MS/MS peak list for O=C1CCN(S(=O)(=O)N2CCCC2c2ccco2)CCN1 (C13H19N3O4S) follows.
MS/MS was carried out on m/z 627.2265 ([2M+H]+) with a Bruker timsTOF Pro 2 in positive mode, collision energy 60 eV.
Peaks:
#Product m/z	abundance [%]
68.0490	9
70.0648	8
73.0761	8
86.0603	27
91.0549	13
93.0708	27
97.0767	16
98.0619	9
103.0554	26
107.0481	5
115.0876	41
121.0651	100
135.0235	37
136.0753	14
204.0825	8
246.0904	13
